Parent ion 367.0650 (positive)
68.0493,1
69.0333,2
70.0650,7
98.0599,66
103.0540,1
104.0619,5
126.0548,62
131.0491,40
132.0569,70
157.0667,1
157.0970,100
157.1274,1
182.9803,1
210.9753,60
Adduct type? [M+H]+
Empirical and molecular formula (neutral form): C16H19BrN2O3
Top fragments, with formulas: 157.0970 C7H13N2O2+, 132.0569 C9H8O+, 98.0599 C5H8NO+
Seeing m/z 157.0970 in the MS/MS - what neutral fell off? C9H7BrO
Count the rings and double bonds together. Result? 8
Enter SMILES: CN(C(=O)CN1CCCC1=O)C1CCOc2ccc(Br)cc21
MS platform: Orbitrap ID-X
Which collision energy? NCE 15/20/60 merged
